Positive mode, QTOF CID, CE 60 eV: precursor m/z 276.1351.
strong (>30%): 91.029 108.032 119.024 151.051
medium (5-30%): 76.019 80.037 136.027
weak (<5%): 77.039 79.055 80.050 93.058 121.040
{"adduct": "[M+H]+", "formula": "C14H17N3O3", "smiles": "C#CC1(O)CCN(C(=O)Nc2ccnc(OC)c2)CC1"}
